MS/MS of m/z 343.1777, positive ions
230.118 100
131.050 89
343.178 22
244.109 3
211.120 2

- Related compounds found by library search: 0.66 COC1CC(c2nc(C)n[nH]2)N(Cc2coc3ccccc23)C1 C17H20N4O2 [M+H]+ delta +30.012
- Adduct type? [M+H]+
- What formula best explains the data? C18H22N4O3
- Suggested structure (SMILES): CCn1c(C2CC(OC)CN2Cc2coc3ccccc23)n[nH]c1=O
- MS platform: Bruker timsTOF Pro 2
- Energy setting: 20 eV
- Collision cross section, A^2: 179.6
